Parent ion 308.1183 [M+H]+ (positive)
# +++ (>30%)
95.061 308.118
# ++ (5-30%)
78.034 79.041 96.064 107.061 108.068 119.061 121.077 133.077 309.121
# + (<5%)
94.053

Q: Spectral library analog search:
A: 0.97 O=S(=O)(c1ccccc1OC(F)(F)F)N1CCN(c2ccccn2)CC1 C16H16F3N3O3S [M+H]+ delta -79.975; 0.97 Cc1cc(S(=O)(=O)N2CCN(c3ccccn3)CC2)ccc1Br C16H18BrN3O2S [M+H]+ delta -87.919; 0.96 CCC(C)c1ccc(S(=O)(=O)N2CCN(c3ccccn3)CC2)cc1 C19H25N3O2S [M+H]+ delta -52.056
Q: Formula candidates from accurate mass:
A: C9H20ClF2N3O4 (-0.1 ppm), C13H23ClNO3P (+2.0 ppm), C13H17N5O2S (+2.4 ppm), C8H18ClN9S (+5.2 ppm), C12H22Cl2F3N (+9.4 ppm); 39 CHNOPSFCl formulas within 10 ppm
Q: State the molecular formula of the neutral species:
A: C13H17N5O2S
Q: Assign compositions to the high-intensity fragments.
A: 133.077 C8H9N2+; 121.077 C7H9N2+; 107.061 C6H7N2+; 95.061 C5H7N2+; 78.034 C5H4N+
Q: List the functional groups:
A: sulfonamide, pyridine, piperazine, pyrazole
Q: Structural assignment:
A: Cn1nccc1S(=O)(=O)N1CCN(c2ccccn2)CC1
Q: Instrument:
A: Bruker timsTOF Pro 2
Q: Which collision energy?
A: 20/40/60 eV combined
Q: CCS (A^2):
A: 165.3
